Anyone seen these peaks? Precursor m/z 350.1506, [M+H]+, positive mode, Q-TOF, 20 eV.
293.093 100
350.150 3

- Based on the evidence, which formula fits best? C20H19N3O3
- Fragmentation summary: 293.093 C17H13N2O3+
- Report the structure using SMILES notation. c1cc(C(=O)Nc2cccc(C(=O)NC3CC3)c2)cc2c1NC(=O)CC2
